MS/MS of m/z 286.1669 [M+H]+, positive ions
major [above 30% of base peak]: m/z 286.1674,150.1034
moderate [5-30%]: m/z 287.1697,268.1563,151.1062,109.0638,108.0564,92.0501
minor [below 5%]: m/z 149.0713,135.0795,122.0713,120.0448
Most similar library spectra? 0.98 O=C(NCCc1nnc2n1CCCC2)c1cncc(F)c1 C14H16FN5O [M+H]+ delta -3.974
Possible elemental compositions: C15H19N5O (+2.3 ppm), C9H21F2N5O3 (-5.7 ppm), C10H19F4N5 (+6.9 ppm), C11H25ClFN3O2 (-8.1 ppm); 14 CHNOPSFCl formulas within 10 ppm
Top-ranked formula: C15H19N5O
What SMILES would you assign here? Cc1cncc(C(=O)NCCc2nnc3n2CCCC3)c1
MS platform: Bruker timsTOF Pro 2
Collision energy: stepped 20/40/60 eV
CCS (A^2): 172.6
